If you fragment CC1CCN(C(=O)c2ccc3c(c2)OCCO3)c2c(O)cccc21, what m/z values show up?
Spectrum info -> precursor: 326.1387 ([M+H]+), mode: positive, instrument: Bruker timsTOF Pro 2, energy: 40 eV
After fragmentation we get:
mass	int	Annotation
163.040	100.0	C9H7O3+
135.044	14.0	C8H7O2+
162.055	5.9	C9H8NO2+
107.013	5.6	C6H3O2+
148.076	2.4	C9H10NO+
CCS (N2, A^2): 173.9
